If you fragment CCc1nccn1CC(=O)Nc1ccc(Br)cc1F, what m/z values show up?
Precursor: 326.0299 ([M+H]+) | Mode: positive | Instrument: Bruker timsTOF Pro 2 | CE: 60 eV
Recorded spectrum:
   Ion m/z     I(rel)
  109.0764       1.00
  122.0405       0.90
   97.0763       0.80
  201.9665       0.53
  123.0481       0.52
  154.9497       0.50
   82.0525       0.38
   81.0448       0.25
  160.9403       0.24
  187.9514       0.17
  102.0345       0.12
  103.0421       0.12
   95.0606       0.11
  151.0432       0.06
   76.0313       0.05
  137.0717       0.04
  181.9608       0.04
  182.9549       0.04
   96.0375       0.03
  186.9564       0.03
